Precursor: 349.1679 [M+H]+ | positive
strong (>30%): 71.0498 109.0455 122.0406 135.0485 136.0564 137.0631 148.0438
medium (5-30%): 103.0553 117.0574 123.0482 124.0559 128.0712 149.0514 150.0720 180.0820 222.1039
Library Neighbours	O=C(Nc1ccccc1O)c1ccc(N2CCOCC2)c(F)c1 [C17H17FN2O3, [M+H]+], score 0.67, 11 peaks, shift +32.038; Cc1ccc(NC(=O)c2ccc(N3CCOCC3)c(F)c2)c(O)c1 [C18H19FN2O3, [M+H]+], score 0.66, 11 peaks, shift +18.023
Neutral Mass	348.1598
Candidate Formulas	C11H27Cl2FN6O (-0.3 ppm), C17H21FN4O3 (+2.5 ppm), C17H24N4O2S (-3.9 ppm), C12H22ClFN8O (+4.9 ppm), C15H20F4N4O (+9.5 ppm); 58 CHNOPSFCl formulas within 10 ppm
Formula	C17H21FN4O3
Precursor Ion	C17H22FN4O3+
Fragments	180.0820 C10H11FNO+; 148.0438 C8H5FN2+; 136.0564 C8H7FN+; 135.0485 C8H6FN+; 124.0559 C7H7FN+; 122.0406 C7H5FN+; 109.0455 C7H6F+; 71.0498 C4H7O+
Diagnostic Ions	109.0455 = fluorobenzyl
Rdbe	9
Smiles	NCC1CCOC1c1nc(-c2ccc(N3CCOCC3)c(F)c2)no1
Instrument	Bruker timsTOF Pro 2
Collision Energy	60 eV
Ccs	193.4
